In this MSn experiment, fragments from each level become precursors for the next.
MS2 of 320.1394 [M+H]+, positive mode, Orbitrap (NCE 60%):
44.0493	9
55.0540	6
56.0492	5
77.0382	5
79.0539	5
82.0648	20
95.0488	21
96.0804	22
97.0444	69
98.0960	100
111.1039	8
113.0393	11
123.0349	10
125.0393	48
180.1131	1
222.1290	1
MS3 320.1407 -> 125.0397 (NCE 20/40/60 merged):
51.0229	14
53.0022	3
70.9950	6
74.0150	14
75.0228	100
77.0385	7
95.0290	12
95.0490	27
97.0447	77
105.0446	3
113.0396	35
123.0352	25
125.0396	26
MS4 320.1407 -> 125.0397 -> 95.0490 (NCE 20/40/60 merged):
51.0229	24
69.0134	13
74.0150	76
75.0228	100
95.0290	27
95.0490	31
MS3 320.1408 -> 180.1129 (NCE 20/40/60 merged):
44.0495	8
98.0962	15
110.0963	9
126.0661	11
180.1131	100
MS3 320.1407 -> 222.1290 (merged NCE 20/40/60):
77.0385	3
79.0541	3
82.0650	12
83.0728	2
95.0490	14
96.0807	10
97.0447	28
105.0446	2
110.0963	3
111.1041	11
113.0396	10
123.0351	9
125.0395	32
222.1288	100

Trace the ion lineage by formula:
C16H19FN3O3+ -(C9H13N3O2)-> C7H6FO+
C16H19FN3O3+ -(C7H5FO2)-> C9H14N3O+
C16H19FN3O3+ -(C3H2N2O2)-> C13H17FNO+
Formula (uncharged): C16H18FN3O3. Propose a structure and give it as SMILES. O=C(COc1ccccc1F)N1CCCCCC1c1ncon1.
